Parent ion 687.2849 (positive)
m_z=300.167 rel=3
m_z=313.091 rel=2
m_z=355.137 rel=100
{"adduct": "[2M+Na]+", "formula": "C16H20N4O4", "precursor_ion": "C32H40N8NaO8+", "smiles": "c1cnc(OC(C)C)cc1C(=O)N1CCOC(c2nnc(C)o2)C1", "name": "2-(5-methyl-1,3,4-oxadiazol-2-yl)-4-[2-(propan-2-yloxy)pyridine-4-carbonyl]morpholine", "instrument": "Bruker timsTOF Pro 2", "collision_energy": "20/40/60 eV combined", "ccs": "257.5"}
